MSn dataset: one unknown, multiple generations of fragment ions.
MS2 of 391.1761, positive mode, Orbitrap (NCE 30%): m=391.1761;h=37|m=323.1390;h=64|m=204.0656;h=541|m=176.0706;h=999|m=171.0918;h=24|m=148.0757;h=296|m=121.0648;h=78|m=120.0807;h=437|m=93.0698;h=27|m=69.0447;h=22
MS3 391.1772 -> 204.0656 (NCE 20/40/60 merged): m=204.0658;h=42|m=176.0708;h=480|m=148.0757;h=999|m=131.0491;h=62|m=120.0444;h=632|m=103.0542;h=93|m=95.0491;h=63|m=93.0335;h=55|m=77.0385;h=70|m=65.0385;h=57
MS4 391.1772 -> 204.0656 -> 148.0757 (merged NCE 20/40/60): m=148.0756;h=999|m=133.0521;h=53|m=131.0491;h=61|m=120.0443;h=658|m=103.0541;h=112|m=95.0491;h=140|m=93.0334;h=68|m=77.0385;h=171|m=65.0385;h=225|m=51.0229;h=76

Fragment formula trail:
C22H23N4O3+ -(C11H13N3)-> C11H10NO3+ -(C2O2)-> C9H10NO+
1. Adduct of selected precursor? [M+H]+
2. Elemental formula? C22H22N4O3
3. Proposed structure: CC1Oc2ccccc2N(CC(=O)NCc2ccccc2Cn2ccnc2)C1=O
